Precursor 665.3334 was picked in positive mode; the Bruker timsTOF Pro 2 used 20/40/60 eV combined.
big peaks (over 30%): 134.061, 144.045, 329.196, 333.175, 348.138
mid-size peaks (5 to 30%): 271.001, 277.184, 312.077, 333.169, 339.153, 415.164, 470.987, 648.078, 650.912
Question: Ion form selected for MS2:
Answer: [2M+H]+
Question: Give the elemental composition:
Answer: C20H20N4O
Question: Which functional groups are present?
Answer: benzene ring; pyrimidine
Question: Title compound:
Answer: 6-benzyl-2-butyl-5H,6H-[1,2,4]triazolo[1,5-c]quinazolin-5-one
Question: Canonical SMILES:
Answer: CCCCc1nc2c3ccccc3n(Cc3ccccc3)c(=O)n2n1
